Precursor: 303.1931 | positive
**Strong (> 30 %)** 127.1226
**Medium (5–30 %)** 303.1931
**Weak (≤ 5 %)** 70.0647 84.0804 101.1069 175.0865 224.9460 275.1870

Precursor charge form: [M+H]+
Give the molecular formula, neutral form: C15H22N6O
Assigned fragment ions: 127.1226 C7H15N2+
What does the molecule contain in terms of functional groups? methoxy; tertiary amine; pyridine; piperazine
Best-matching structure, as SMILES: COc1cccc(-c2cn(CCN3CCN(C)CC3)nn2)n1
MS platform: Orbitrap ID-X
Collision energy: NCE 15
